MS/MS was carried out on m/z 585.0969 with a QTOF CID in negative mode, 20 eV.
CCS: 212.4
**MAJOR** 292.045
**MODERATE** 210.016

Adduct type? [2M-H]-
State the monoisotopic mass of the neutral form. 293.0517
Provide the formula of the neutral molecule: C10H11N7S2
Formula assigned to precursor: C20H21N14S4-
Formula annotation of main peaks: 292.045 C10H10N7S2-, 210.016 C8H8N3S2-
Compound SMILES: n1n[nH]c(CSc2nc(N)c3c(C)c(C)sc3n2)n1
Name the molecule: 5,6-dimethyl-2-{[(1H-1,2,3,4-tetrazol-5-yl)methyl]sulfanyl}thieno[2,3-d]pyrimidin-4-amine
